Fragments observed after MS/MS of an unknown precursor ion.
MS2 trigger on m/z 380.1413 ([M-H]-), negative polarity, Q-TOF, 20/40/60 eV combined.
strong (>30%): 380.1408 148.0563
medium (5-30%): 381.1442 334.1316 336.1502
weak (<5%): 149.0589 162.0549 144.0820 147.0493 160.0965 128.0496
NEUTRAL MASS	381.1489
PRECURSOR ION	C21H19FN3O3-
FRAGMENTS	336.1502 C20H19FN3O-, 162.0549 C9H8NO2-, 148.0563 C9H7FN-
NEUTRAL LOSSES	CO2 (carbon dioxide) to 336.1502
FORMULA	C21H20FN3O3
RDBE	13
GROUPS	amide, carbamate, benzene ring, indole, aryl fluoride
NAME	5-fluoro-4-methyl-N-{1-[3-(2-oxo-1,3-oxazolidin-3-yl)phenyl]ethyl}-1H-indole-2-carboxamide
SMILES	Cc1c(F)ccc2[nH]c(C(=O)NC(C)c3cccc(N4CCOC4=O)c3)cc12
